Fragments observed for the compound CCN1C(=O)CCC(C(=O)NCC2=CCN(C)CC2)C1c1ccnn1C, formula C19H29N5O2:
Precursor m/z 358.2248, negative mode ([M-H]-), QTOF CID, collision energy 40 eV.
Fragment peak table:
+++, 30-100% | 179.1191 [C10H15N2O-] / 221.1297 [C12H17N2O2-]
++, 5-30% | 81.0452 [C4H5N2-] / 96.0437 [C5H6NO-] / 98.0601 [C5H8NO-] / 135.0934 [C8H11N2-] / 287.1923
+, 0-5% | 146.0846 [C9H10N2-] / 178.1000 [C9H12N3O-] / 358.2191
